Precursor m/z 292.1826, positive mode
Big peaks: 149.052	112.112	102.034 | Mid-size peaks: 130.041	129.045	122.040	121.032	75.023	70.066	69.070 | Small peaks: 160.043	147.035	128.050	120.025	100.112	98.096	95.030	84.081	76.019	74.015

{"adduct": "[M+H]+", "candidate_formulas": "C13H23F2N3O2 (-1.8 ppm), C16H22FN3O (+2.2 ppm), C14H27FNO2P (-3.5 ppm), C11H22F5N3 (+6.6 ppm), C11H25N5O2S (+8.3 ppm); 11 CHNOPSFCl formulas within 10 ppm", "formula": "C16H22FN3O", "groups": "alcohol, tertiary amine, aniline nitrogen, nitrile, benzene ring, piperidine, aryl fluoride", "smiles": "CC1CCN(CC(O)CNc2ccc(C#N)cc2F)CC1", "name": "3-fluoro-4-{[2-hydroxy-3-(4-methylpiperidin-1-yl)propyl]amino}benzonitrile", "instrument": "Bruker timsTOF Pro 2", "collision_energy": "60 eV", "ccs": "172.3"}
